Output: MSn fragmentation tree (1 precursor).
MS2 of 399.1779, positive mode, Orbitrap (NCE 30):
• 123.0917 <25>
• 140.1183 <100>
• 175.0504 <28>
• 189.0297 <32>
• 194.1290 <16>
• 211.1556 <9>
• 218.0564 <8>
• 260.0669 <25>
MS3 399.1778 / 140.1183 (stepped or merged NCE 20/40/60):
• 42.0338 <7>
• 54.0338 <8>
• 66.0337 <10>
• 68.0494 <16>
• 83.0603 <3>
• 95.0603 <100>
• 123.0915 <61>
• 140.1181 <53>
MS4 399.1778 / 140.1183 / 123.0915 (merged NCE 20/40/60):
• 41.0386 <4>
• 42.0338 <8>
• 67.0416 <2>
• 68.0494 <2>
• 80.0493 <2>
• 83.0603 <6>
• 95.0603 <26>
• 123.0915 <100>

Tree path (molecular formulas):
C19H23N6O4+, minus C12H9N3O4 gives C7H14N3+, minus H3N gives C7H11N2+
What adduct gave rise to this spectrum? [M+H]+. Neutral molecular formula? C19H22N6O4. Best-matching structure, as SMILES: Cc1[nH]ncc1CCCNC(=O)CCNC(=O)c1cc2cccc([N+](=O)[O-])c2[nH]1.
